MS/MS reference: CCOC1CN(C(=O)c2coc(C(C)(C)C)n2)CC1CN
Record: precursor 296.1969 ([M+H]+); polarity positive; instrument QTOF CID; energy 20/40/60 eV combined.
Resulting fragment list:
68.050(3) C4H6N+
70.065(2) C4H8N+
80.049(10) C5H6N+
82.065(57) C5H8N+
96.009(32) C4H2NO2+
126.092(3) C7H12NO+
132.044(2) C8H6NO+
149.073(4) C8H9N2O+
152.071(65) C8H10NO2+
165.105(2)
169.098(3) C8H13N2O2+
181.099(4)
205.134(15) C12H17N2O+
221.129(14) C12H17N2O2+
222.161(21) C12H20N3O+
223.160(3)
232.145(43) C13H18N3O+
233.128(15) C13H17N2O2+
250.155(55) C13H20N3O2+
296.197(100) C15H26N3O3+
